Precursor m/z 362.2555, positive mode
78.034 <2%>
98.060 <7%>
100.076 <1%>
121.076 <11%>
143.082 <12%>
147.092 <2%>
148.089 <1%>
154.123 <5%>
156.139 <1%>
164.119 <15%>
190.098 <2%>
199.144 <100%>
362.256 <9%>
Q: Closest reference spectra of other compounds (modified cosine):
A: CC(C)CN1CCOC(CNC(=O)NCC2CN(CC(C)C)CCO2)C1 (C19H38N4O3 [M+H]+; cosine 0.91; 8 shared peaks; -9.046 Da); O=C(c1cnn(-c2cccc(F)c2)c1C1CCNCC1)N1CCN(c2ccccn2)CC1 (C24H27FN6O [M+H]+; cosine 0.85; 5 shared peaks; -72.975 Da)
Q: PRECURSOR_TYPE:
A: [M+H]+
Q: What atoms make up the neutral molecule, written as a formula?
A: C19H31N5O2
Q: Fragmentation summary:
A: 199.144 C10H19N2O2+, 164.119 C9H14N3+, 154.123 C9H16NO+, 143.082 C6H11N2O2+, 121.076 C7H9N2+, 98.060 C5H8NO+
Q: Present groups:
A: tertiary amine; urea; pyridine; piperazine; morpholine
Q: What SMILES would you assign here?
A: CC(C)CN1CCOC(CNC(=O)N2CCN(c3ccccn3)CC2)C1
Q: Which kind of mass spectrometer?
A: Bruker timsTOF Pro 2
Q: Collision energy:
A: stepped 20/40/60 eV
Q: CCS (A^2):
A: 188.4
